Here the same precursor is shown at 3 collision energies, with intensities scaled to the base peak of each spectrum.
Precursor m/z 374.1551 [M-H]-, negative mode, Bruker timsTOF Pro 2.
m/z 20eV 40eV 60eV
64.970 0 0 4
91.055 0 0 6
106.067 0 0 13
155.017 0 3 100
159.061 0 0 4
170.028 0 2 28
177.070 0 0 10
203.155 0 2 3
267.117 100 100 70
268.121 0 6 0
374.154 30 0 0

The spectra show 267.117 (C13H19N2O2S-) as the strongest signal at low energy, with 155.017 (C7H7O2S-) taking its place at high energy.
1. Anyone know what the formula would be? C19H25N3O3S
2. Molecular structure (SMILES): Cc1ccc(S(=O)(=O)NCC2CCCN(Cc3ncccc3O)C2)cc1
